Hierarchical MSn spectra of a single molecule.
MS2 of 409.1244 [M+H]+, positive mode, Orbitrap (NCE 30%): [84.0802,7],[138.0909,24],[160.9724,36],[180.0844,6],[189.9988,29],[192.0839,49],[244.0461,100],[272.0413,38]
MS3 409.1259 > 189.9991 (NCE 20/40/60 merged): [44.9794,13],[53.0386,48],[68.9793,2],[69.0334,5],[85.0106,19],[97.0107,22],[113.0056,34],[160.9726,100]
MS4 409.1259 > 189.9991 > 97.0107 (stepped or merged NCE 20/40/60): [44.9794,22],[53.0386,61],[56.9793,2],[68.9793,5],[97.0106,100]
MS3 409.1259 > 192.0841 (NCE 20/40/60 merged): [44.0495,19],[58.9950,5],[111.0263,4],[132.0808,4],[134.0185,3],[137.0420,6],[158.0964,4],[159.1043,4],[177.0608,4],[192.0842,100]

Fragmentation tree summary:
C19H25N2O4S2+ -(C13H17NO2)-> C6H8NO2S2+ -(CH3NO2S)-> C5H5S+
Neutral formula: C19H24N2O4S2. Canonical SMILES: COc1ccc(NC(=O)C2CCCN(S(=O)(=O)c3ccc(C)s3)C2)cc1C.
